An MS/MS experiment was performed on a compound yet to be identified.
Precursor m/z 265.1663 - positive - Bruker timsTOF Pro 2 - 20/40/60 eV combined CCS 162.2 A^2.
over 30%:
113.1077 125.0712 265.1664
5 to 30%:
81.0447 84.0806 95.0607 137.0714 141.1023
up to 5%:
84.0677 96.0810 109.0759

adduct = [M+H]+
neutral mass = 264.1586
precursor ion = C13H21N4O2+
fragments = 141.1023 C7H13N2O+; 137.0714 C7H9N2O+; 125.0712 C6H9N2O+; 113.1077 C6H13N2+; 95.0607 C5H7N2+; 84.0806 C5H10N+; 81.0447 C4H5N2+
formula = C13H20N4O2
rdbe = 6
groups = lactam, tertiary amine, piperazine, imidazole
smiles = CCC1C(=O)NCCN1Cc1cnc2n1CCOC2
name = 3-ethyl-4-({5H,6H,8H-imidazo[2,1-c][1,4]oxazin-3-yl}methyl)piperazin-2-one
